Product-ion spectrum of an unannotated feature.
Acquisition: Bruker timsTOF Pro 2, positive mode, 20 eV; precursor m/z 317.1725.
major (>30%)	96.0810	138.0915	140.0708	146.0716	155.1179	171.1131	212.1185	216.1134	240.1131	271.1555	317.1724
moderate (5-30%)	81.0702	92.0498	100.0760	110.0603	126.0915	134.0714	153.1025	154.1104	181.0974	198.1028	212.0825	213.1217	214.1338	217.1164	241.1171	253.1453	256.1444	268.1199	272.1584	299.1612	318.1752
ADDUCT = [M+H]+
NEUTRAL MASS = 316.1648
PRECURSOR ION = C15H21N6O2+
FRAGMENTS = 171.1131 C8H15N2O2+, 155.1179 C8H15N2O+, 154.1104 C6H12N5+, 153.1025 C8H13N2O+, 140.0708 C7H10NO2+, 138.0915 C8H12NO+, 100.0760 C5H10NO+, 96.0810 C6H10N+
FORMULA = C15H20N6O2
RDBE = 9
GROUPS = amide; alcohol; aniline nitrogen; benzene ring; piperidine
NAME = 2-[3-hydroxy-1-(1-phenyl-1H-1,2,3,4-tetrazol-5-yl)piperidin-3-yl]-N-methylacetamide
SMILES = CNC(=O)CC1(O)CCCN(c2nnnn2-c2ccccc2)C1
